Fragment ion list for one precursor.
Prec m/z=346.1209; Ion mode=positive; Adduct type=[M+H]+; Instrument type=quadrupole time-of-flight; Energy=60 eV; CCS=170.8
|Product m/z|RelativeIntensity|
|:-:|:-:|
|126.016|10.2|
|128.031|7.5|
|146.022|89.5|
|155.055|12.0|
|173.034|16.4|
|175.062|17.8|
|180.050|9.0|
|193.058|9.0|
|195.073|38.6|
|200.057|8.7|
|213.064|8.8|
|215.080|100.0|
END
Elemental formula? C15H18F3N3OS
Candidate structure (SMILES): O=C(C1CCCN1c1cccc(C(F)(F)F)n1)N1CCSCC1
Which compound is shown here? 4-{1-[6-(trifluoromethyl)pyridin-2-yl]pyrrolidine-2-carbonyl}thiomorpholine
